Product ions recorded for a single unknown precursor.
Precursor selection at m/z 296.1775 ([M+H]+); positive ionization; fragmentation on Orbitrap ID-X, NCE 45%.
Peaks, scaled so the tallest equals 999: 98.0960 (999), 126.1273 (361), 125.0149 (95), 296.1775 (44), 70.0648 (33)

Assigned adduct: [M+H]+. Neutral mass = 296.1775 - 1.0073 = 295.1702 Da.
Candidates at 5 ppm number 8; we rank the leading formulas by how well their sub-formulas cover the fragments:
C17H26ClNO -0.2 ppm, 100%
C16H26NO2P +0.4 ppm, 100%
C12H23F2N3O3 -1.8 ppm, 100%
Fragment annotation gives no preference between C17H26ClNO and C16H26NO2P; C17H26ClNO is the formula (-0.2 ppm, RDBE 5).
Explaining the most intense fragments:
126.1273 C8H16N+, loss of C9H11ClO
125.0149 C7H6Cl+, loss of C10H21NO; chlorobenzyl
98.0960 C6H12N+, loss of C11H15ClO
70.0648 C4H8N+, loss of C13H19ClO
Fragment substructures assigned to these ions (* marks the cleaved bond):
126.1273 *CCCN1CCCCC1
125.0149 *Cc1ccc(Cl)cc1
98.0960 *CN1CCCCC1
Chemical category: Benzenoids > Benzene and substituted derivatives > Halobenzenes
On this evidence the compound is Pitolisant (C17H26ClNO), SMILES Clc1ccc(CCCOCCCN2CCCCC2)cc1.
